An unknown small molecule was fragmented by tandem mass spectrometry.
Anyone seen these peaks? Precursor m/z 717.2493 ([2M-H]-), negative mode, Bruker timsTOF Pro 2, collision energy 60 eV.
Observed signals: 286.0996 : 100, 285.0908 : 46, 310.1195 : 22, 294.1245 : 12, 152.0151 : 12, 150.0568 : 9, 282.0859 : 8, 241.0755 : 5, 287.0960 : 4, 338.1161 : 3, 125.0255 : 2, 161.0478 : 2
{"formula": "C18H18FN3O4", "smiles": "CC(Oc1ccc(NC(=O)C2CCc3ncncc3C2)cc1F)C(=O)O"}
